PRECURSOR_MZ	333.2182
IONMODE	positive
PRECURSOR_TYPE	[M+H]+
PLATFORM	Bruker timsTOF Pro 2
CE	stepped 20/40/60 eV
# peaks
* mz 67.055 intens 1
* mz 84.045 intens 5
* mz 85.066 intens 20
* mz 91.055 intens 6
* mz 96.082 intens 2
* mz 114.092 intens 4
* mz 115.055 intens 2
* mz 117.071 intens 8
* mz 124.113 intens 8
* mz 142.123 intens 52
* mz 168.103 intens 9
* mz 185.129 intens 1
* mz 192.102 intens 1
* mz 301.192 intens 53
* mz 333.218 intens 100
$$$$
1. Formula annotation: C19H28N2O3
2. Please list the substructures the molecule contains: methoxy, urea, benzene ring, morpholine
3. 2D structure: COCC(Cc1ccccc1)NC(=O)N1CC(C)OC2(CCC2)C1
4. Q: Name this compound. N-(1-methoxy-3-phenylpropan-2-yl)-6-methyl-5-oxa-8-azaspiro[3.5]nonane-8-carboxamide
